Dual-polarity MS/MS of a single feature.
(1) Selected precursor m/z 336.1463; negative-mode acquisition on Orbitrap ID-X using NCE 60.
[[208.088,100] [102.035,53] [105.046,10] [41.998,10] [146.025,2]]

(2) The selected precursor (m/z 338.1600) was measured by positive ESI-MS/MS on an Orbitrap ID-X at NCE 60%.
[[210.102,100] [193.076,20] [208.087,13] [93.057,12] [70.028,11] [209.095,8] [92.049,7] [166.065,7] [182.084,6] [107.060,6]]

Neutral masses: 337.1536 from 336.1463 as [M-H]-; 337.1527 from 338.1600 as [M+H]+.
Formula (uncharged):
C18H19N5O2
What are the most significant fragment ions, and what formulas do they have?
from the [M-H]- precursor, 208.088 C13H10N3-; 102.035 C7H4N-; 41.998 CNO-
Inferred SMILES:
CNC(=O)NCCC(=O)Nc1ccc(-n2ncc3ccccc32)cc1
What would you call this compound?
N-[4-(1H-indazol-1-yl)phenyl]-3-[(methylcarbamoyl)amino]propanamide
